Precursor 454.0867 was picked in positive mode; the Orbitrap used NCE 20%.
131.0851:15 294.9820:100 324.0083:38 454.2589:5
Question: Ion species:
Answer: [M+H]+
Question: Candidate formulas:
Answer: C20H18F3N3O2S2 (+0.4 ppm), C19H18Cl2F5N3 (-0.8 ppm), C17H19F3NO8P (-1.4 ppm), C22H14ClF2N5O2 (-2.2 ppm), C22H19ClF3NO2S (+3.8 ppm); 164 CHNOPSFCl formulas within 5 ppm
Question: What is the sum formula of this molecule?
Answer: C20H18F3N3O2S2
Question: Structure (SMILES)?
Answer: Cc1sc(-c2cc(C(F)(F)F)[nH]n2)cc1S(=O)(=O)N1CC=C(c2ccccc2)CC1
